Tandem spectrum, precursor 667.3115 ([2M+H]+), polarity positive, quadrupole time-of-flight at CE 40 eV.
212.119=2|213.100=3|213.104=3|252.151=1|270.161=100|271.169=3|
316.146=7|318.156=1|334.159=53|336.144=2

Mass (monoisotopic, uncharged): 333.1511. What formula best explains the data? C17H23N3O2S. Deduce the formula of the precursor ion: C34H47N6O4S2+. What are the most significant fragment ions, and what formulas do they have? 270.161 C16H20N3O+. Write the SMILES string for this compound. Cc1cc(C)cc(-n2nc(C(=O)NCC(C)S(C)=O)cc2C)c1.
